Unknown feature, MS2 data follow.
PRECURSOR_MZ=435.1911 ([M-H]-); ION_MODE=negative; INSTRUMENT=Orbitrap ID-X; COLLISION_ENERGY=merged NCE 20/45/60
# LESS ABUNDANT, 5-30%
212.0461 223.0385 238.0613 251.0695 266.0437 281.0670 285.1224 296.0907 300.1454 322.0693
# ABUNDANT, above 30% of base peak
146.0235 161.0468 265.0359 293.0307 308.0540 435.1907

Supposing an [M-H]- ion, M works out to 435.1911 + 1.0073 = 436.1984 Da.
Neutral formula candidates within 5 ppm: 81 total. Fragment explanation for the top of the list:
C18H25FN8O4 +0.2 ppm, 74%
C19H29N6O4P -0.9 ppm, 77%
C20H29ClN6O3 -1.4 ppm, 80%
C25H28N2O5 -3.3 ppm, 100%
Taking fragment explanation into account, C25H28N2O5 ranks highest (-3.3 ppm; RDBE 13).
Fragment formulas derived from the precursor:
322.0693 C18H12NO5-, loss of C7H15N
308.0540 C17H10NO5-, loss of C8H17N
300.1454 C17H20N2O3-, loss of C8H7O2
296.0907 C17H14NO4-, loss of C8H13NO
285.1224 C16H17N2O3-, loss of C9H10O2
281.0670 C16H11NO4-, loss of C9H16NO
251.0695 C16H11O3-, loss of C9H16N2O2
Substructure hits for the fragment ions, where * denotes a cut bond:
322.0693 *C(=O)Nc1oc2ccccc2c(=O)c1-c1ccc(OC)c(OC)c1
300.1454 *c1c(NC(=O)CN2CCC(C)CC2)oc2ccccc2c1=O
296.0907 *Nc1oc2ccccc2c(=O)c1-c1ccc(OC)c(OC)c1
285.1224 *c1c(NC(=O)CN2CCC(*)CC2)oc2ccccc2c1=O
Pretty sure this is COc1ccc(-c2c(NC(=O)CN3CCC(C)CC3)oc3ccccc3c2=O)cc1OC - formula checks out as C25H28N2O5.
